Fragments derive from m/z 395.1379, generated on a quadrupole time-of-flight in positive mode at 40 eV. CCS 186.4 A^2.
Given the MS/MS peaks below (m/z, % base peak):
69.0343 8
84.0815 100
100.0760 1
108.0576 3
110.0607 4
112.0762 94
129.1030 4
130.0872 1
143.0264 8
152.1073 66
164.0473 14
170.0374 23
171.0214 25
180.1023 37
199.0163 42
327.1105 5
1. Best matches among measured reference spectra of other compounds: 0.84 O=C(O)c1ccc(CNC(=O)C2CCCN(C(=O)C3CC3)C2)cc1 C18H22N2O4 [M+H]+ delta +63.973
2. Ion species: [M+H]+
3. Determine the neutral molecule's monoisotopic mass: 394.1295
4. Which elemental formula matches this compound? C19H23ClN2O5
5. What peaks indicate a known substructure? 84.0815 = tetrahydropyridinium (piperidine type)
6. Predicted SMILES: COc1ccc(C(NC(=O)C2CCCN(C(=O)C3CC3)C2)C(=O)O)cc1Cl
7. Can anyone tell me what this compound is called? 2-(3-chloro-4-methoxyphenyl)-2-[(1-cyclopropanecarbonylpiperidin-3-yl)formamido]acetic acid
